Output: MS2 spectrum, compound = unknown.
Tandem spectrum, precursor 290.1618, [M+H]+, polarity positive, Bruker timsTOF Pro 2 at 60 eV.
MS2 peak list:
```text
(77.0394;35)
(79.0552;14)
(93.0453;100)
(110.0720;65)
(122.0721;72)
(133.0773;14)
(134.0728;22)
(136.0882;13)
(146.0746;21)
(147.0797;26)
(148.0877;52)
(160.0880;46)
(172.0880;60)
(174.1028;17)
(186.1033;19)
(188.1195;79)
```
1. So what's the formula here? C14H19N5O2
2. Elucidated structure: Cc1cnc(N2CCCC(O)(Cc3nc(C)no3)C2)nc1
3. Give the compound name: 3-[(3-methyl-1,2,4-oxadiazol-5-yl)methyl]-1-(5-methylpyrimidin-2-yl)piperidin-3-ol
